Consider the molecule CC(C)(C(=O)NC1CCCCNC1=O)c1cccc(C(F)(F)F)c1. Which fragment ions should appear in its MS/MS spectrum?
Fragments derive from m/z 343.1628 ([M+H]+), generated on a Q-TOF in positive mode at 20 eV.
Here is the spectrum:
strong (>30%): 343.164 [C17H22F3N2O2+] 187.074 [C10H10F3+] 325.153 [C17H20F3N2O+] 140.053 129.103 [C6H13N2O+]
medium (5-30%): 84.081 [C5H10N+] 139.087 323.157 [C17H21F2N2O2+] 295.163
